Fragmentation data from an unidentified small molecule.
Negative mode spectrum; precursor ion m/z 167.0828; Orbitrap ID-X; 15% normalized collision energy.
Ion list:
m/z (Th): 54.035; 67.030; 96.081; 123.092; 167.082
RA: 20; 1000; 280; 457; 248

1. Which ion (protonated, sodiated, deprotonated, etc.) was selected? [M-H]-
2. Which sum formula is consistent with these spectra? C8H12N2O2
3. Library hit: 1-ISOBUTYL-1H-PYRAZOLE-5-CARBOXYLIC ACID
4. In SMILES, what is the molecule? CC(C)Cn1nccc1C(=O)O
